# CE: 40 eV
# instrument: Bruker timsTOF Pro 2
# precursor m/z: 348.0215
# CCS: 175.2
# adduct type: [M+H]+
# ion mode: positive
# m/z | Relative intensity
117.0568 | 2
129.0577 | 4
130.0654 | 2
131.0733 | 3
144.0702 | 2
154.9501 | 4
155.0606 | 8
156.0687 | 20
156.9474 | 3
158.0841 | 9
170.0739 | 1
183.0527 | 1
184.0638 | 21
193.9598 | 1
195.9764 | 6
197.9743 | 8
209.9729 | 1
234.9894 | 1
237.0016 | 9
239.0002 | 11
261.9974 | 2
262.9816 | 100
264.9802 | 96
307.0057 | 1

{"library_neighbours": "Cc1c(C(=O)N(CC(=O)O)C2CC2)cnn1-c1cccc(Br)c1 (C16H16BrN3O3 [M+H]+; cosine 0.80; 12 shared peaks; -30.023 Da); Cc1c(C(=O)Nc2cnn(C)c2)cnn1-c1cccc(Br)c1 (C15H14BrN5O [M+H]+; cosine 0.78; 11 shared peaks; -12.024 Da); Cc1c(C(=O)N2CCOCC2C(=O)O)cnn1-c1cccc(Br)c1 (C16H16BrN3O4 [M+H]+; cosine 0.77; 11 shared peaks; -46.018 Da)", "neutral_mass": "347.0130", "formula": "C12H10BrN7O", "smiles": "[nH]1nnnc1NC(=O)c1cnn(-c2cccc(Br)c2)c1C"}
